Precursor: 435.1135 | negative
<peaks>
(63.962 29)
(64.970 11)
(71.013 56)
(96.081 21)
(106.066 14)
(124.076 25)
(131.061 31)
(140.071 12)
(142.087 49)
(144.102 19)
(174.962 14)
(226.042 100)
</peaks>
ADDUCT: [M-H]-
CANDIDATE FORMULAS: C19H27ClFO6P (-2.3 ppm), C17H20F4N4O3S (+3.6 ppm), C21H25ClN2O4S (-3.6 ppm), C15H23ClFN6O4P (+3.9 ppm); 134 CHNOPSFCl formulas within 5 ppm
FORMULA: C21H25ClN2O4S
FRAGMENTS: 226.042 C14H9ClN-, 144.102 C7H14NO2-, 142.087 C7H12NO2-, 131.061 C8H7N2-, 124.076 C7H10NO-, 96.081 C6H10N-, 71.013 C3H3O2-, 63.962 O2S-
SMILES: CN1c2ccccc2C(NCCCCCCC(=O)O)c2ccc(Cl)cc2S1(=O)=O
NAME: Tianeptine
INSTRUMENT: Orbitrap ID-X
COLLISION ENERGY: 60% (normalized)
